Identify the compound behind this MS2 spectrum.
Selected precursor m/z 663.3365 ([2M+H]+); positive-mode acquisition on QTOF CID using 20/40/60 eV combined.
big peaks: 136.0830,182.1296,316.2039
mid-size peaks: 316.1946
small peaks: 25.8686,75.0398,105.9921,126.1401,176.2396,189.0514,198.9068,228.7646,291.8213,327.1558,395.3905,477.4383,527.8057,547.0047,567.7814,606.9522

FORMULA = C16H21N5O3
SMILES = Cc1nccn1C1CCCN(C(=O)Cn2ccc(=O)n(C)c2=O)C1
